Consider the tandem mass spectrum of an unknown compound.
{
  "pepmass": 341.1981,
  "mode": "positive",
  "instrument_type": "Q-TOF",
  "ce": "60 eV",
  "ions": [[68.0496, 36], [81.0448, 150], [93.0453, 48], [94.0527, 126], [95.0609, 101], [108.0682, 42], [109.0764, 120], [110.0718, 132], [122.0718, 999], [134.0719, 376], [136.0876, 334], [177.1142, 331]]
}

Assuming [M+H]+, what neutral mass results? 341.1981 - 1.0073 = 340.1908 Da.
Elemental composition C19H24N4O2 (+2.6 ppm, RDBE 10), picked from 37 formulas within 10 ppm.
Fragment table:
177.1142 C9H13N4+, loss of C10H12O2
136.0876 C7H10N3+, loss of C12H15NO2
134.0719 C7H8N3+, loss of C12H17NO2
122.0718 C6H8N3+, loss of C13H17NO2
110.0718 C5H8N3+, loss of C14H17NO2
94.0527 C5H6N2+, loss of C14H19N2O2
81.0448 C4H5N2+, loss of C15H20N2O2
These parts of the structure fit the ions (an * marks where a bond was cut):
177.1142 *N1CCN(c2ccnc(C)n2)CC1
110.0718 *N(*)c1ccnc(C)n1
94.0527 *c1ccnc(C)n1
Result: 2-(3,5-dimethylphenoxy)-1-[4-(2-methylpyrimidin-4-yl)piperazin-1-yl]ethan-1-one | C19H24N4O2 | Cc1cc(C)cc(OCC(=O)N2CCN(c3ccnc(C)n3)CC2)c1
